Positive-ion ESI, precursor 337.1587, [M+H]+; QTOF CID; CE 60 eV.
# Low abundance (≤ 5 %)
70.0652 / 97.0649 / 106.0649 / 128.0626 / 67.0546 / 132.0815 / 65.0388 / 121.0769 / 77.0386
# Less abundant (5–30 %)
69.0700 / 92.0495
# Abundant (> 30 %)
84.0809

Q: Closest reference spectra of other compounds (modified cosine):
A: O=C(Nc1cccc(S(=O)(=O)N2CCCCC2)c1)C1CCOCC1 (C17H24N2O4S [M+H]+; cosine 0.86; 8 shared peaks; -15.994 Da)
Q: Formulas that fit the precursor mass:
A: C17H24N2O3S (+2.0 ppm), C16H29ClO3S (-3.5 ppm), C11H25N6O2PS (+5.0 ppm), C11H24ClF3N4O2 (-7.6 ppm); 50 CHNOPSFCl formulas within 10 ppm
Q: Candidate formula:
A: C17H24N2O3S
Q: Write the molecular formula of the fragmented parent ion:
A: C17H25N2O3S+
Q: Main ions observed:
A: 92.0495 C6H6N+, 84.0809 C5H10N+, 69.0700 C5H9+
Q: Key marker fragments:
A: 84.0809 = tetrahydropyridinium (piperidine type)
Q: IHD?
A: 7
Q: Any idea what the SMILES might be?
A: O=C(Nc1cccc(S(=O)(=O)N2CCCCC2)c1)C1CCCC1
